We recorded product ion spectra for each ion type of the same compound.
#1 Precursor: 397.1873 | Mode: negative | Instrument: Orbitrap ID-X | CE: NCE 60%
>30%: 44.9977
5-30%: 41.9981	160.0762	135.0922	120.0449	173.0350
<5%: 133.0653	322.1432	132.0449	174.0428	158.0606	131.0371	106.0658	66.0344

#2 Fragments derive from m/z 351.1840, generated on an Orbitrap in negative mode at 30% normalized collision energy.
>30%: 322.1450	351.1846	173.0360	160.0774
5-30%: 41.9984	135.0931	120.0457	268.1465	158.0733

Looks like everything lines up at 352.1891 from 397.1873 as [M+HCOO]-; 352.1913 from 351.1840 as [M-H]- neutral.
Suggest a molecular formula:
C20H24N4O2
MS2 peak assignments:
from the [M+HCOO]- precursor, 173.0350 C9H5N2O2-; 160.0762 C10H10NO-; 135.0922 C8H11N2-; 120.0449 C7H6NO-; 41.9981 CNO-
Compound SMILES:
Cn1nc2c(c1CNC(=O)c1cccc(C(=O)NC3CC3)c1)CCCC2
